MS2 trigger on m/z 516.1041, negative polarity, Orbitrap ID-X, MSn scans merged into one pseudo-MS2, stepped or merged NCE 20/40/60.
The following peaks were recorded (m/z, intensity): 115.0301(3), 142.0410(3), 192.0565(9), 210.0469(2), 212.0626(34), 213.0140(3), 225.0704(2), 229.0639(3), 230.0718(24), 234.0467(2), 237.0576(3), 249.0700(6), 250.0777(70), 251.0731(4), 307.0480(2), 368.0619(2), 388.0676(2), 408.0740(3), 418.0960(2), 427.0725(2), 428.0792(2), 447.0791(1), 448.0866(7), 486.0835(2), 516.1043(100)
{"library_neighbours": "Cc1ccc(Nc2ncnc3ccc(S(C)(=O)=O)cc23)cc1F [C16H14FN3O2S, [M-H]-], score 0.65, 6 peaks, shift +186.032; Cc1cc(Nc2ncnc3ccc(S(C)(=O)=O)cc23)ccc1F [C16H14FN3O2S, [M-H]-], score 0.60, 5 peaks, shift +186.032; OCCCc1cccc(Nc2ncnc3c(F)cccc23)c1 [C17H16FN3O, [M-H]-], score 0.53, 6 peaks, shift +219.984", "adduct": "[M-H]-", "neutral_mass": "517.1137", "formula": "C25H14F7N5", "class": "Pyridazines and derivatives", "groups": "benzene ring; pyridine; imidazole; trifluoromethyl; aryl fluoride", "smiles": "Fc1ccccc1-c1nc2ccn(Cc3ccc(-c4ccc(C(F)(F)F)cc4C(F)(F)F)nn3)cc-2n1", "name": "Tegobuvir"}
